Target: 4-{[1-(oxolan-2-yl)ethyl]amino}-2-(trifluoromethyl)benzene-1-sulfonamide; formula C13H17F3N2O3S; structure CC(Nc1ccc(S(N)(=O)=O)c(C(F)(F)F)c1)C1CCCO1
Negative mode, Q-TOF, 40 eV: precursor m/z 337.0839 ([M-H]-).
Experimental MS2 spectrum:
```
160.0368  1.00 = C7H5F3N-
77.9633  0.28
239.0088  0.20
186.0541  0.17 = C9H7F3N-
259.1177  0.15 = C13H16F3NO-
159.0287  0.13
79.9820  0.11 = H2NO2S-
188.0034  0.06
```
Collision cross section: 196.5
